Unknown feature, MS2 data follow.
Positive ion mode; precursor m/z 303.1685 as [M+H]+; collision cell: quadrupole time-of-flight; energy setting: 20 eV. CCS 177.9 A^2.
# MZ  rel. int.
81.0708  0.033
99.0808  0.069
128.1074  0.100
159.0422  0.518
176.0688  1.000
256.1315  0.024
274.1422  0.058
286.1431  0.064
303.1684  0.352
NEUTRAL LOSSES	H3N (ammonia) to 286.1431
FORMULA	C15H21F3N2O
SMILES	CC(C)CC(CN)C(=O)NCc1ccc(C(F)(F)F)cc1
